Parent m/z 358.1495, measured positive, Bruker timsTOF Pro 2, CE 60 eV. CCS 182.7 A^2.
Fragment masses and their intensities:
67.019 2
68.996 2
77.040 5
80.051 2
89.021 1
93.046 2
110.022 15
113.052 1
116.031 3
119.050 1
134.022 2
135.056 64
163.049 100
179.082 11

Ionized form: [M+H]+
Calculate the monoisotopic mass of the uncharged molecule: 357.1413
What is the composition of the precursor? C15H19F3N5O2+
Which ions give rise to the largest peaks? 179.082 C9H11N2O2+; 163.049 C6H6F3N2+
Which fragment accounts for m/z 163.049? C6H6F3N2+
If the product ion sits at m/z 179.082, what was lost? C6H8F3N3
Top-ranked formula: C15H18F3N5O2
In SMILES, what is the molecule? c1(CNC(=O)c2n[nH]c3c2CC(C)OC3C)cc(C(F)(F)F)n(C)n1
